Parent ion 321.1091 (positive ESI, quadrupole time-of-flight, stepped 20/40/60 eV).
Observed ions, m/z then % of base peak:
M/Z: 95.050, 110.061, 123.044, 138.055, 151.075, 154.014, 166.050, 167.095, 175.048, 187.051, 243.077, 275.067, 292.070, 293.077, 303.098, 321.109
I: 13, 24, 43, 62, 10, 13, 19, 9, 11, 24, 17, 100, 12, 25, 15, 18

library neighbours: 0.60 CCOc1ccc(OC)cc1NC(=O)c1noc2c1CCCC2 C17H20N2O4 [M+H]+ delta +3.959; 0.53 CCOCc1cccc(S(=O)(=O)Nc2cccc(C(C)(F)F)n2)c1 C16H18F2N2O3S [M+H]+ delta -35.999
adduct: [M+H]+
formula: C15H16N2O6
precursor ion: C15H17N2O6+
fragments: 293.077 C13H13N2O6+; 275.067 C13H11N2O5+; 243.077 C13H11N2O3+; 187.051 C10H7N2O2+; 166.050 C8H8NO3+; 138.055 C7H8NO2+; 123.044 C7H7O2+; 110.061 C6H8NO+
smiles: CCOc1ccc(OC)cc1NC(=O)c1cc(C(=O)OC)on1
name: methyl 3-[(2-ethoxy-5-methoxyphenyl)carbamoyl]-1,2-oxazole-5-carboxylate
